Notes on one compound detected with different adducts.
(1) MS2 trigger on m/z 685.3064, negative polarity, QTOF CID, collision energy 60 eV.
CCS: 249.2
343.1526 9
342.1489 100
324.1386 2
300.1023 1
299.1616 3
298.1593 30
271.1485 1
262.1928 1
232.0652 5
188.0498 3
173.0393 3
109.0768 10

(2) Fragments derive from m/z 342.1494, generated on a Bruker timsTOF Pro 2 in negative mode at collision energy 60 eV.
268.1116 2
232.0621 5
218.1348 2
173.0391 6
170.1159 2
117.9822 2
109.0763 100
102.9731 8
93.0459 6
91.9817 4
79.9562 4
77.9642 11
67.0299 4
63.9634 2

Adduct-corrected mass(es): 343.1568 from 685.3064 as [2M-H]-; 343.1567 from 342.1494 as [M-H]-.
Formula: C15H25N3O4S
Fragments: from the [2M-H]- precursor, 342.1489 C15H24N3O4S-, 298.1593 C14H24N3O2S-, 232.0652 C9H14NO4S-, 188.0498 C6H10N3O2S-, 109.0768 C6H9N2-
Smiles: CC(C)n1cc(S(=O)(=O)N2CCCCC2CCCC(=O)O)cn1
Name: 4-(1-{[1-(propan-2-yl)-1H-pyrazol-4-yl]sulfonyl}piperidin-2-yl)butanoic acid
